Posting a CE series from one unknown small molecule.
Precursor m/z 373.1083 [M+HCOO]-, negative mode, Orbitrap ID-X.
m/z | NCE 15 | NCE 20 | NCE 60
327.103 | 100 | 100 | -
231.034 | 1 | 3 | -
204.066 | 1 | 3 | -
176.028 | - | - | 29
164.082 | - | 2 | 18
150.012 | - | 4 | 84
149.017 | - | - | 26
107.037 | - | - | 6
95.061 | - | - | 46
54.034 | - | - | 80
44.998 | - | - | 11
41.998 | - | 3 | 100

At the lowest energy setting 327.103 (C15H15N6OS-) is the base peak; at the highest, 41.998 (CNO-) is.
Q: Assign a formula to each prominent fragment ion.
327.103 C15H15N6OS-; 164.082 C8H10N3O-; 95.061 C5H7N2-; 54.034 C3H4N-; 41.998 CNO-
From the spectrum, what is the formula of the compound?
C15H16N6OS
Proposed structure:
C1C(NC(=O)c2cc(C)nn2C)CN1c1ncnc2ccsc12
